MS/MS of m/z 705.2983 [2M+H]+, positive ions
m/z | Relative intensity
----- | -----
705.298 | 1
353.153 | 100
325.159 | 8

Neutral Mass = 352.1457
Formula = C17H24N2O4S
Fragments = 353.153 C17H25N2O4S+
Instrument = Bruker timsTOF Pro 2
Collision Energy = 20 eV
Ccs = 257.4
